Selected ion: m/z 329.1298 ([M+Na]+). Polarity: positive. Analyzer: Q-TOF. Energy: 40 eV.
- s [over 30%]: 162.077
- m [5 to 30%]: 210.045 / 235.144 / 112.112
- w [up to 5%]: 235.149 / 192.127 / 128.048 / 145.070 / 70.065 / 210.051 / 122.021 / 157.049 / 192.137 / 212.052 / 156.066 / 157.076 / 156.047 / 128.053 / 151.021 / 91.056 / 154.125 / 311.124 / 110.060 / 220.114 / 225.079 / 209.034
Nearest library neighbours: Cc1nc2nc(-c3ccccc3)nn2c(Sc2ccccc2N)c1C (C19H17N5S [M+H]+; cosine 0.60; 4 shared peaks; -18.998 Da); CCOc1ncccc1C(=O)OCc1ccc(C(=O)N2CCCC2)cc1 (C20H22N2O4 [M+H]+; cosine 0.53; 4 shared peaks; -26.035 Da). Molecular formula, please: C16H22N2O2S. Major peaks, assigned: 162.077 C7H11N2NaO+. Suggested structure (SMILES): CCC(c1ccccc1)S(=O)Cc1nnc(C(C)(C)C)o1. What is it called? 2-tert-butyl-5-[(1-phenylpropanesulfinyl)methyl]-1,3,4-oxadiazole.
